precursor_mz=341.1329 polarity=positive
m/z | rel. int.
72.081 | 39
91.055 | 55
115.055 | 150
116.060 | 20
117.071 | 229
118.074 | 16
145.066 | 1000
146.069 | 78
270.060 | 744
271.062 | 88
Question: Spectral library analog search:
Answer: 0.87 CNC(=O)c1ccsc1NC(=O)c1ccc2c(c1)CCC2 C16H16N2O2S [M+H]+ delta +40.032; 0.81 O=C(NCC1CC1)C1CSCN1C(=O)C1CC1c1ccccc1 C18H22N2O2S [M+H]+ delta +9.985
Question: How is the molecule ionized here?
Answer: [M+H]+
Question: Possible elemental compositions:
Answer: C19H20N2O2S (+3.2 ppm), C12H23ClFN4O2P (+7.4 ppm), C12H17FN8OS (+7.7 ppm), C15H24Cl2F2N2 (-8.3 ppm); 69 CHNOPSFCl formulas within 10 ppm
Question: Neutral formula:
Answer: C19H20N2O2S
Question: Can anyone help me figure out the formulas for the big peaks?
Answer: 270.060 C15H12NO2S+, 145.066 C10H9O+, 117.071 C9H9+
Question: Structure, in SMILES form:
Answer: CN(C(=O)c1ccsc1NC(=O)c1ccc2c(c1)CCC2)C1CC1
Question: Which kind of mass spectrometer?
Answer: Bruker timsTOF Pro 2
Question: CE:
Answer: 20/40/60 eV combined
Question: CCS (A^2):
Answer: 184.6
